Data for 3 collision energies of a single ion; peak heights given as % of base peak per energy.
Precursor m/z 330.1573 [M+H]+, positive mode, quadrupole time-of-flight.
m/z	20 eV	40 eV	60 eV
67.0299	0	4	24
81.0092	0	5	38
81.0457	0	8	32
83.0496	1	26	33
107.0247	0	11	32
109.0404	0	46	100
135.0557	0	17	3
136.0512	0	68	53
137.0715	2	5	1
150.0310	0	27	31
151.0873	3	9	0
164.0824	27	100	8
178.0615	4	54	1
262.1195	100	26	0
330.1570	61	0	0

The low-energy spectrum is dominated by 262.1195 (C13H16N3O3+), the high-energy spectrum by 109.0404 (C5H5N2O+).
Q: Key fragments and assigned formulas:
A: 262.1195 C13H16N3O3+, 178.0615 C8H8N3O2+, 164.0824 C8H10N3O+, 150.0310 C6H4N3O2+, 136.0512 C6H6N3O+, 135.0557 C7H7N2O+, 109.0404 C5H5N2O+, 107.0247 C5H3N2O+
Q: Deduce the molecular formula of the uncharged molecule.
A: C16H19N5O3
Q: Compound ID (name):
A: 3-(3-ethyl-5-methyl-1,2-oxazol-4-yl)-5-[(2S,3S)-3-[(1H-imidazol-1-yl)methyl]oxolan-2-yl]-1,2,4-oxadiazole
Q: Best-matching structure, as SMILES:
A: CCc1noc(C)c1-c1noc(C2OCCC2Cn2ccnc2)n1
